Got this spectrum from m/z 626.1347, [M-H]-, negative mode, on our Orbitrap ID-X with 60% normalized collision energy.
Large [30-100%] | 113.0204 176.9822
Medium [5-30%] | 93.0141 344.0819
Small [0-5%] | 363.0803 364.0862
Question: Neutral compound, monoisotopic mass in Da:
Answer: 627.1422
Question: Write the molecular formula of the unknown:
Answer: C29H27F2N5O5S2
Question: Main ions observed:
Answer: 176.9822 C6H3F2O2S-; 93.0141 C6H2F-
Question: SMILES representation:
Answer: c1cc(-c2cnc(OC)c(NS(=O)(=O)c3ccc(F)cc3F)c2)cc2c(C#CCN3CCN(S(C)(=O)=O)CC3)ccnc12
